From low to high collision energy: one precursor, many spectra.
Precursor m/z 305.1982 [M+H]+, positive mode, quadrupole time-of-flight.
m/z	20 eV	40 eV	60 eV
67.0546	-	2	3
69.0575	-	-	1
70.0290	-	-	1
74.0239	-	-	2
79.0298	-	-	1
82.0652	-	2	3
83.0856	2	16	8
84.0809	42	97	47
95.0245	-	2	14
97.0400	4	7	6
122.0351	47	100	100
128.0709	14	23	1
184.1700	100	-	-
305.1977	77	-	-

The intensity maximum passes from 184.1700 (C11H22NO+) at low energy to 122.0351 (C5H4N3O+) at high energy.
What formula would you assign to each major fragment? 184.1700 C11H22NO+, 128.0709 C6H10NO2+, 122.0351 C5H4N3O+, 84.0809 C5H10N+, 83.0856 C6H11+. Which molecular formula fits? C16H24N4O2. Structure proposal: O=C(Nc1ccncn1)N1CCC(OCC2CCCC2)CC1.
